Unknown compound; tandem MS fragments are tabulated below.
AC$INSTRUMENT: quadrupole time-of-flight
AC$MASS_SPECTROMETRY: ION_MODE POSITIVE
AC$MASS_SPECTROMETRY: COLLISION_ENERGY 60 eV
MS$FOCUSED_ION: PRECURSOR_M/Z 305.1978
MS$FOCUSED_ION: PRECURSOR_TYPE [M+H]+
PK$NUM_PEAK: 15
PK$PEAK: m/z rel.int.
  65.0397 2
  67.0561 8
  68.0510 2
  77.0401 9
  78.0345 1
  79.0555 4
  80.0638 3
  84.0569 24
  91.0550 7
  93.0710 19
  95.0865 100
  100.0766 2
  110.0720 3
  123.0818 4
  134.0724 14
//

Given [M+H]+, one obtains M = 305.1978 - 1.0073 = 304.1905 Da.
10 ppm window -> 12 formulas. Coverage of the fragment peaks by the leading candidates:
C9H24N10S -0.3 ppm, 92%
C13H25FN4O3 -1.8 ppm, 100%
C16H24N4O2 +2.0 ppm, 100%
C9H21FN10O +7.0 ppm, 100%
Result: C16H24N4O2 (+2.0 ppm, RDBE 7). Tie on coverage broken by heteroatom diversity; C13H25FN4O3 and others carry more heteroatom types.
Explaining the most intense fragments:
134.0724 C7H8N3+, loss of C9H17NO2
95.0865 C7H11+, loss of C9H14N4O2
93.0710 C7H9+, loss of C9H16N4O2
91.0550 C7H7+, loss of C9H18N4O2
84.0569 C3H6N3+, loss of C13H19NO2
77.0401 C6H5+, loss of C10H20N4O2
67.0561 C5H7+, loss of C11H18N4O2
Match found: C16H24N4O2 / COC1CC(c2nc(C)n[nH]2)N(C(=O)C(C)=C2CCCC2)C1
